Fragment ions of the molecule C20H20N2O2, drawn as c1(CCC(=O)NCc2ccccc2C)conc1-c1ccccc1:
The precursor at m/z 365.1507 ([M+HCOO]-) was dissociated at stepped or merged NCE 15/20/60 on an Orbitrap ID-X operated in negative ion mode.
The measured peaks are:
mz,intensity,formula
44.9976,100,
319.0830,15,
319.1438,15,C20H19N2O2-
